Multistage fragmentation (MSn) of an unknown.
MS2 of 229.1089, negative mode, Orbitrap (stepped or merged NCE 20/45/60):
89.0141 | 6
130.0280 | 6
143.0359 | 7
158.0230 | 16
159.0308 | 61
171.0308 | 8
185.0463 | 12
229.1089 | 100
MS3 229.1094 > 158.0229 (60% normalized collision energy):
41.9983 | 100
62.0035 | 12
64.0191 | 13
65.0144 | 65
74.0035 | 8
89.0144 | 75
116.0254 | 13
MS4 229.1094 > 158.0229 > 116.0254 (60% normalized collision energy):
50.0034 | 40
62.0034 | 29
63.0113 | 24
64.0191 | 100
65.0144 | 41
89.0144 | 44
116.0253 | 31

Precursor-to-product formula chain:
C12H13N4O- -(C5H11)-> C7H2N4O- -(CNO)-> C6H2N3-
Adduct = [M-H]-
Formula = C12H14N4O
Smiles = C#Cc1cnc2[nH]c(=O)n(C(CC)CC)c2n1
Name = Tirasemtiv
